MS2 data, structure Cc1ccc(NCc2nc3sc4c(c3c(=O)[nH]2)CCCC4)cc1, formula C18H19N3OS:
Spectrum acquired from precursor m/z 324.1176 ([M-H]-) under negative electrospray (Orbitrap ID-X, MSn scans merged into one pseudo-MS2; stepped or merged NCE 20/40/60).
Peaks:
High (>30%): 41.998 / 178.033 / 324.118. Mid (5-30%): 50.004 / 150.002 / 177.013 / 205.044 / 217.044 / 218.051. Low (<5%): 65.998 / 90.035 / 162.038.
